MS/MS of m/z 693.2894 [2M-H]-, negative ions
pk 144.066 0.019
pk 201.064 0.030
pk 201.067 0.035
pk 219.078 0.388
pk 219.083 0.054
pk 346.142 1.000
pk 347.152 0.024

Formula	C17H21N3O5
Precursor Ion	C34H41N6O10-
Rdbe	9
Smiles	O=C(O)CC1CN(C(=O)C2CC(=O)N(Cc3ccccn3)C2)CCO1
Instrument	Bruker timsTOF Pro 2
Collision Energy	40 eV
Ccs	251.3
